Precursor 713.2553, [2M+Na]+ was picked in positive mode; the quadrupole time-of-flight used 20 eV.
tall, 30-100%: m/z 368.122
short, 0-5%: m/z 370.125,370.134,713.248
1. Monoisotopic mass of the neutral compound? 345.1325
2. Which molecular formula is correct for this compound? C17H19N3O5
